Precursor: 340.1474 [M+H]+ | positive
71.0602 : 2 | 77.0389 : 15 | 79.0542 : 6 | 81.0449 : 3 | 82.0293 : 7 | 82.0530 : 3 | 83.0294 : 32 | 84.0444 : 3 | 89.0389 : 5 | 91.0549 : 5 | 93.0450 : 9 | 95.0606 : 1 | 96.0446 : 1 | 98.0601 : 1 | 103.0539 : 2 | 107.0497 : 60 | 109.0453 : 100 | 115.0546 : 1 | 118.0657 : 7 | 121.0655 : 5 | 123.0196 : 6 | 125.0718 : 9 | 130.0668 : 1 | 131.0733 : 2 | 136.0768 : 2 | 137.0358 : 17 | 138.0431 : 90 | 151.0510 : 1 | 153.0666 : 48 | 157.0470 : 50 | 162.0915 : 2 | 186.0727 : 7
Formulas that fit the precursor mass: C16H19F2N3O3 (+2.0 ppm), C12H26N3O4PS (+5.8 ppm), C18H26ClNOS (-6.6 ppm), C16H22ClF4N (+7.2 ppm), C15H27Cl2NO3 (+9.8 ppm); 50 CHNOPSFCl formulas within 10 ppm. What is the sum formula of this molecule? C16H19F2N3O3. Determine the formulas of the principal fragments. 157.0470 C8H7F2O+; 109.0453 C7H6F+; 107.0497 C7H7O+. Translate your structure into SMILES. COc1c(C(=O)N(C)Cc2cccc(OC(F)F)c2)c(C)nn1C. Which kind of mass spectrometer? Bruker timsTOF Pro 2. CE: 60 eV. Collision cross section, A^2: 168.9.
